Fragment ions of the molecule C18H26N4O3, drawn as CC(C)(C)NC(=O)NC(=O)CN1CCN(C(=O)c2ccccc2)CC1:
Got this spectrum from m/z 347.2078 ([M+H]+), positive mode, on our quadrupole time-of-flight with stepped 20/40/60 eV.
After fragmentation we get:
m/z (Th) & Relative \\
74.0962 & 4 \\
77.0384 & 34 \\
105.0338 & 100 \\
203.1179 & 7 \\
248.1395 & 11 \\
274.1189 & 66 \\
